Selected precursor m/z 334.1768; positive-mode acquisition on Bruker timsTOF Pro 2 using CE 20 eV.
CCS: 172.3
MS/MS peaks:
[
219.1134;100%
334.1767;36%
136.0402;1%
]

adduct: [M+H]+
formula: C17H23N3O4
precursor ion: C17H24N3O4+
fragments: 219.1134 C12H15N2O2+
smiles: O=C(C1CCCCN1Cc1ccccc1[N+](=O)[O-])N1CCOCC1
